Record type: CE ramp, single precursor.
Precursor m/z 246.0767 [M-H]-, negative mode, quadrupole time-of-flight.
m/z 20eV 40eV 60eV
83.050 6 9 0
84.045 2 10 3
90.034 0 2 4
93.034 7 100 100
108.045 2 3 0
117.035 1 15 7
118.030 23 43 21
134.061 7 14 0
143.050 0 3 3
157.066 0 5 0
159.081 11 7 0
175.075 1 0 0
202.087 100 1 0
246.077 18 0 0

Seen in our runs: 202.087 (C12H12NO2-) tops the low-energy scan, 93.034 (C6H5O-) tops the high-energy scan.
Fragment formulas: 202.087 C12H12NO2-; 134.061 C8H8NO-; 118.030 C7H4NO-; 117.035 C8H5O-; 93.034 C6H5O-
What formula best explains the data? C13H13NO4
What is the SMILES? OC(=O)C1(C(=O)NC2COc3ccccc32)CC1
